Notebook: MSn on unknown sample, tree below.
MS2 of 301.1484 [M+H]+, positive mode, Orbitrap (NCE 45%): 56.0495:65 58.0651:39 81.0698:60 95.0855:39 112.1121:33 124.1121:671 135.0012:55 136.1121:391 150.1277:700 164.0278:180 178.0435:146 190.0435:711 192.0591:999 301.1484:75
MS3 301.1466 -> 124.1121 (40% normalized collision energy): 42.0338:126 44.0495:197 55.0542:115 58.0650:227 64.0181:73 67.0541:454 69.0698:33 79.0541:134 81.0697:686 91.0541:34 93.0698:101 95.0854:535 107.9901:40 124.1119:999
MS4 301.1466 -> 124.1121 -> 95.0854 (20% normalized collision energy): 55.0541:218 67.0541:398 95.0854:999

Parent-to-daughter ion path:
C16H21N4S+ -(C8H7N3S)-> C8H14N+ -(CH3N)-> C7H11+
1. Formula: C16H20N4S
2. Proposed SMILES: C12CCCC1CN(C1CN(c3ncnc4sccc34)C1)C2
